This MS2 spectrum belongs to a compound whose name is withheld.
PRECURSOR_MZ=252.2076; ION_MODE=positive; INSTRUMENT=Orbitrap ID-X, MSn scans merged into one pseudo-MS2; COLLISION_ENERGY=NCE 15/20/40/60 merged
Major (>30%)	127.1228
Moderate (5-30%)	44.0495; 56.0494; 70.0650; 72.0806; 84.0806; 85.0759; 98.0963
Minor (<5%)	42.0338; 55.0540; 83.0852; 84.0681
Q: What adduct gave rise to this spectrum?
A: [M+H]+
Q: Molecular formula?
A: C14H25N3O
Q: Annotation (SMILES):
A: O=C(NC1CCCCC1)N1CCN(C2CC2)CC1
